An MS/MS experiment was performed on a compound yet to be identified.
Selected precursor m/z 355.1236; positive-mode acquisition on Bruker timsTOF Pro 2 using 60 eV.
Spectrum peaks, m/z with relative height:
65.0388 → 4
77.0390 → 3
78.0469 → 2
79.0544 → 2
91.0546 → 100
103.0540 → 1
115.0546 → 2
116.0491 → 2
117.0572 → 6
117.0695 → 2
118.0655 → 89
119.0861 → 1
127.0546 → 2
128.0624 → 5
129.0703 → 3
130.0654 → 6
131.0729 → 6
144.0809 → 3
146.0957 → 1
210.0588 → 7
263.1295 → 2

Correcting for [M+H]+, the parent compound comes out at 355.1236 - 1.0073 = 354.1163 Da.
94 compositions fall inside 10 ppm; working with C18H18N4O2S (+3.6 ppm; RDBE 12).
Breaking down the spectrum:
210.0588 C10H12NO2S+, loss of C8H7N3
131.0729 C9H9N+, loss of C9H10N3O2S
130.0654 C9H8N+, loss of C9H11N3O2S
128.0624 C10H8+, loss of C8H11N4O2S
118.0655 C8H8N+, loss of C10H11N3O2S
117.0572 C8H7N+, loss of C10H12N3O2S
91.0546 C7H7+, loss of C11H12N4O2S; benzyl/tropylium
Likely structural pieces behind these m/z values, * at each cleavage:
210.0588 *Cc1cccc(N2CCCS2(=O)=O)c1
91.0546 *Cc1cccc(*)c1
In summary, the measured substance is O=S1(=O)CCCN1c1cccc(CNc2ncnc3ccccc23)c1, of composition C18H18N4O2S.
